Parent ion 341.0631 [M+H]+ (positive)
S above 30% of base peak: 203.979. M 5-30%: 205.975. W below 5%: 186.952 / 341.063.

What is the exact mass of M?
340.0551
Which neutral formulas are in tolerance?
C14H13F5O2S (+0.5 ppm), C8H15F3N2O7S (+1.8 ppm), C14H16N2O4S2 (+2.0 ppm), C14H16F4OS2 (-6.0 ppm); 120 CHNOPSFCl formulas within 10 ppm
Elemental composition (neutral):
C14H16N2O4S2
PRECURSOR_FORMULA:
C14H17N2O4S2+
Assign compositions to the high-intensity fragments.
203.979 C6H6NO3S2+
SMILES:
CCOc1ccccc1NC(=O)c1sc(S(N)(=O)=O)cc1C
Instrument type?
Bruker timsTOF Pro 2
Which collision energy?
20 eV
CCS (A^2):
176.7
